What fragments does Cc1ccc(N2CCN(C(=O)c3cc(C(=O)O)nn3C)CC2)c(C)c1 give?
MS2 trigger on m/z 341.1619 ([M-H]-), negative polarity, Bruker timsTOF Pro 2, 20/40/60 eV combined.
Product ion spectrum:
| MZ | rel. int. | ion |
| :-: | :-: | :-: |
| 81.0469 | 23 | C4H5N2- |
| 107.0620 | 15 |  |
| 150.0676 | 19 | C7H8N3O- |
| 164.0833 | 7 | C8H10N3O- |
| 185.1087 | 10 | C12H13N2- |
| 189.1037 | 12 | C11H13N2O- |
| 228.1152 | 6 |  |
| 269.1772 | 4 | C16H21N4- |
| 297.1730 | 100 | C17H21N4O- |
| 341.1633 | 30 | C18H21N4O3- |
CCS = 203.8
